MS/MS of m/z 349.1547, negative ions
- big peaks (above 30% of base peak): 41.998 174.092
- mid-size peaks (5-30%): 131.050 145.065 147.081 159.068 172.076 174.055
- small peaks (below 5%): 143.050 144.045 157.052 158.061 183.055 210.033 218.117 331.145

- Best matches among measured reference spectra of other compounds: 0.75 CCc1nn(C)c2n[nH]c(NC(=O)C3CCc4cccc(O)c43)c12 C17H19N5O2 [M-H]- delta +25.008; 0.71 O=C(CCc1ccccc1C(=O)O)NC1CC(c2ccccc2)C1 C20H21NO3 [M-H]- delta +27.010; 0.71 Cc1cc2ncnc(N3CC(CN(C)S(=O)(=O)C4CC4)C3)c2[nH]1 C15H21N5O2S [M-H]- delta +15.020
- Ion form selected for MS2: [M-H]-
- Top-ranked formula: C21H22N2O3
- Rings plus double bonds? 12
- 2D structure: O=C(CCc1ccccc1C(N)=O)N1Cc2ccc(O)cc2C2(CC2)C1
- Instrument: Orbitrap ID-X
- CE: 45% (normalized)
